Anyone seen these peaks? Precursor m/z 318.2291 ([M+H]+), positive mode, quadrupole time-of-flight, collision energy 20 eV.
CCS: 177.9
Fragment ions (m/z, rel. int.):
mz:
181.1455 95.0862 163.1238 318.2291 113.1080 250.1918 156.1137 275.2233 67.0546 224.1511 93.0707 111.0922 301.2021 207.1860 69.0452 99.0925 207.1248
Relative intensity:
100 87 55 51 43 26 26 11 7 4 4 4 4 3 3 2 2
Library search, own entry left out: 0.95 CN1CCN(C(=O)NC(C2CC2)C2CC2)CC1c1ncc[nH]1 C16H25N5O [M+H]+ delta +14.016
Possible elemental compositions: C17H27N5O (+0.8 ppm), C17H35NS2 (+2.3 ppm), C15H32N3O2P (-4.4 ppm), C12H27F4N5 (+4.9 ppm), C14H31N5OS (-9.8 ppm); 9 CHNOPSFCl formulas within 10 ppm
Formula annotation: C17H27N5O
Annotate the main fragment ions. 181.1455 C9H17N4+; 163.1238 C10H15N2+; 95.0862 C7H11+
Single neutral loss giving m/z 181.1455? C8H11NO
List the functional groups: tertiary amine; urea; piperazine; imidazole
2D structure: CCN1CCN(C(=O)NC(C2CC2)C2CC2)CC1c1ncc[nH]1
